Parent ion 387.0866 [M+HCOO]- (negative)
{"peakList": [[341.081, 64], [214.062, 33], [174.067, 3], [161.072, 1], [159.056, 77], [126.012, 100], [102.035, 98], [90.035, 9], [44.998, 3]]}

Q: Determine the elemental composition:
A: C17H15ClN4O2
Q: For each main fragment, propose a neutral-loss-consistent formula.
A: 341.081 C17H14ClN4O2-, 214.062 C11H8N3O2-, 159.056 C9H7N2O-, 126.012 C6H5ClN-, 102.035 C7H4N-, 90.035 C6H4N-
Q: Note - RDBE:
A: 12
Q: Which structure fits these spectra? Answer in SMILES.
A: Cn1nc(CNC(=O)Nc2ccccc2Cl)c2ccccc2c1=O
Q: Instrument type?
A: Orbitrap ID-X, MSn scans merged into one pseudo-MS2
Q: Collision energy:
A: merged NCE 15/20/40/60
